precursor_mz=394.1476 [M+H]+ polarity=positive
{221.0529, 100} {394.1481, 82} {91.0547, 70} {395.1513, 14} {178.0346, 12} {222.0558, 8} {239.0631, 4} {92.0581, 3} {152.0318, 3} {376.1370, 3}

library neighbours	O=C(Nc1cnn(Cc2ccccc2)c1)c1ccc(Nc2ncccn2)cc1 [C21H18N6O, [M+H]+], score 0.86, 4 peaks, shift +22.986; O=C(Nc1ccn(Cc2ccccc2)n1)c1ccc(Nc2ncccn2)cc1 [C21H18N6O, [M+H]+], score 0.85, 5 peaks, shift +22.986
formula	C21H17F2N5O
precursor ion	C21H18F2N5O+
smiles	Cc1cc(C(=O)Nc2cnn(Cc3ccccc3)c2)nn1-c1ccc(F)cc1F
instrument	Bruker timsTOF Pro 2
collision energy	20/40/60 eV combined
ccs	203.8
